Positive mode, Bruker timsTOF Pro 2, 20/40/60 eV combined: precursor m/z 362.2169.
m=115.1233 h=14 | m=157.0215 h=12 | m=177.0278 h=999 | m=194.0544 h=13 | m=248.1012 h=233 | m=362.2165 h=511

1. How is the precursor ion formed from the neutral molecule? [M+H]+
2. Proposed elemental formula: C16H26F3N5O
3. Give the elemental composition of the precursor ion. C16H27F3N5O+
4. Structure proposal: CCN1CCN(CC(C)CNC(=O)c2cnn(CC(F)(F)F)c2)CC1
5. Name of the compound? N-[3-(4-ethylpiperazin-1-yl)-2-methylpropyl]-1-(2,2,2-trifluoroethyl)-1H-pyrazole-4-carboxamide
